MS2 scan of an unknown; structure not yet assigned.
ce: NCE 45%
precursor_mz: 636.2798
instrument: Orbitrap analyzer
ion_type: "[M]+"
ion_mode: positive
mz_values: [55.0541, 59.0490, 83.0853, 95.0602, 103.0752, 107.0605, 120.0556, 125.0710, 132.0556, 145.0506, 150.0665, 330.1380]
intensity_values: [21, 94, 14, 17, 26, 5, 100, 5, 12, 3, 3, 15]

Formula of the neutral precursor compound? C30H43ClN5O8+. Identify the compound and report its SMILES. COCCOCCOCCOCCOC(=O)OC[n+]1ccc(NC(=NCCCCCCOc2ccc(Cl)cc2)NC#N)cc1. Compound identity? Teglarinad.
